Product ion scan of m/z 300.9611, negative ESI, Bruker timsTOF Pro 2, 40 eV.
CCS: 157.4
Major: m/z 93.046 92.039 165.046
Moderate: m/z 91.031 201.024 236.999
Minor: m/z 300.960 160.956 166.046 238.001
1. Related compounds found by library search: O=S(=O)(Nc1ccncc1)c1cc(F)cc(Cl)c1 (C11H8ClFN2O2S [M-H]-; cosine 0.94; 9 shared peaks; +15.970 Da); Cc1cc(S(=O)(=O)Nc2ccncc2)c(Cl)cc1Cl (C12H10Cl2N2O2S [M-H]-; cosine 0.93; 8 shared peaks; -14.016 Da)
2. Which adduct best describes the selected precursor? [M-H]-
3. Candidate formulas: C11H8Cl2N2O2S (+0.1 ppm), C11H4F2O6S (-4.3 ppm), C7H4Cl2N8S (+9.0 ppm); 59 CHNOPSFCl formulas within 10 ppm
4. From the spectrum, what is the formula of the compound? C11H8Cl2N2O2S
5. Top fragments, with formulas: 93.046 C5H5N2-, 92.039 C5H4N2-, 91.031 C5H3N2-
6. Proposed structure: O=S(=O)(Nc1cccnc1)c1cc(Cl)ccc1Cl
